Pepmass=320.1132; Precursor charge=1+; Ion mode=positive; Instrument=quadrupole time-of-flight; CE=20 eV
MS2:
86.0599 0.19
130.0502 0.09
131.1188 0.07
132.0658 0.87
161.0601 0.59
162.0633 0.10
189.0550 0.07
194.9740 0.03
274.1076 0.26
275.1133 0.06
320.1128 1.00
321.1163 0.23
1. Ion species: [M+H]+
2. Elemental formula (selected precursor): C16H18NO6+
3. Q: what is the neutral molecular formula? C16H17NO6
4. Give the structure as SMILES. COc1ccc2c(CC(=O)N3CCOC(C(=O)O)C3)coc2c1
